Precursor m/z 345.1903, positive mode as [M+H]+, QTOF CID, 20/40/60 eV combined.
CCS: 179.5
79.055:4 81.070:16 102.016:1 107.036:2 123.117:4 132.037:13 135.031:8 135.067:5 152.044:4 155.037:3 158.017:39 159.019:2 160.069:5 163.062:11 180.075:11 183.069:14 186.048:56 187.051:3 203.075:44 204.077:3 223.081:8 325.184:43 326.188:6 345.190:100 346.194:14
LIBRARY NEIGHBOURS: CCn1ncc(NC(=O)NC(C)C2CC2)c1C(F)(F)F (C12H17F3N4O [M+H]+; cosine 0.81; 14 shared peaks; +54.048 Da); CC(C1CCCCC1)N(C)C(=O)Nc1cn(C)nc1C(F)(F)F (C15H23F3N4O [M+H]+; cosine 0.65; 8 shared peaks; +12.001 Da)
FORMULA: C16H23F3N4O
PRECURSOR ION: C16H24F3N4O+
FRAGMENTS: 325.184 C16H23F2N4O+; 203.075 C7H9F2N4O+; 186.048 C7H6F2N3O+
GROUPS: urea, pyrazole, trifluoromethyl
SMILES: CCn1ncc(NC(=O)NC2CCC3CCCC3C2)c1C(F)(F)F
NAME: 3-[1-ethyl-5-(trifluoromethyl)-1H-pyrazol-4-yl]-1-(octahydro-1H-inden-5-yl)urea
